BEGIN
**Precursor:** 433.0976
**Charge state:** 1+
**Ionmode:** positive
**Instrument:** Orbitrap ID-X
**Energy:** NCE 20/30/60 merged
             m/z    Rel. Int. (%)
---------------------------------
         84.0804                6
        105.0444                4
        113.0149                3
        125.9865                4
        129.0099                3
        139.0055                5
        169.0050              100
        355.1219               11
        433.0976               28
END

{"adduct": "[M+H]+", "formula": "C21H21ClN2O4S", "smiles": "COc1ccc(Cl)cc1C(=O)N(CC1CCCO1)c1nc2c(OC)cccc2s1"}
